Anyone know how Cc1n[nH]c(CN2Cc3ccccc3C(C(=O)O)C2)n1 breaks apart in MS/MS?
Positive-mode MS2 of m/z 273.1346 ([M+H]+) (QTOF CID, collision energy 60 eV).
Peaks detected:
77.0389 12 C6H5+, 91.0546 7 C7H7+, 96.0560 6 C4H6N3+, 103.0547 42 C8H7+, 105.0701 7 C8H9+, 115.0554 21 C9H7+, 117.0578 10 C8H7N+, 117.0705 9 C9H9+, 130.0658 100 C9H8N+, 132.0814 17 C9H10N+, 144.0807 5 C10H10N+
